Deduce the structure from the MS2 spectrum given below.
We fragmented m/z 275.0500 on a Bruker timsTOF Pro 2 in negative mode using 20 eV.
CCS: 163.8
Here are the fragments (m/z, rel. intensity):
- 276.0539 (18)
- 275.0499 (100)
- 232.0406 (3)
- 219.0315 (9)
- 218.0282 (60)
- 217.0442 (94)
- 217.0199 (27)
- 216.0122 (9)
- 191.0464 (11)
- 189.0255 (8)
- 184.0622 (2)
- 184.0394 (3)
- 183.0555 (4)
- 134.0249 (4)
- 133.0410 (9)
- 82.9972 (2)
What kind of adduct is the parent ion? [M-H]-
Top-ranked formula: C13H12N2O3S
Proposed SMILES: NC(=O)COc1cccc(NC(=O)c2ccsc2)c1
